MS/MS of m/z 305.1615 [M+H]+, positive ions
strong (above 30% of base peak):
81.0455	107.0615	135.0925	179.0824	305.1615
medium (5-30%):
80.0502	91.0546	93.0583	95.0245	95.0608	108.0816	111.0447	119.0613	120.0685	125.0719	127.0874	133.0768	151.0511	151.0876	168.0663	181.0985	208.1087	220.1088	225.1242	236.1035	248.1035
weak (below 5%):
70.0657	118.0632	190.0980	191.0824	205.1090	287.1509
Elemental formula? C15H20N4O3
Which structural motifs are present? amide; lactam; pyrazole
Write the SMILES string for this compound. O=C(C1CCCOC1c1cn[nH]c1)N1CC(=O)N(C2CC2)C1
Instrument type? Bruker timsTOF Pro 2
Collision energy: stepped 20/40/60 eV
Collision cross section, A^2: 178.6
